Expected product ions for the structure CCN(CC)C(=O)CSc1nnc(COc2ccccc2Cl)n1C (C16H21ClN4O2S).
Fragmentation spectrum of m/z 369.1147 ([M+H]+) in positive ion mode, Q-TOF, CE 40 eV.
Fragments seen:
* 97.065 -> 2 C6H9O+
* 100.076 -> 6 C5H10NO+
* 115.100 -> 6
* 140.029 -> 10 C5H6N3S+
* 141.036 -> 7
* 169.031 -> 100
* 261.058 -> 3
* 296.026 -> 8 C12H11ClN3O2S+
Ion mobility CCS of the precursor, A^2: 187.0
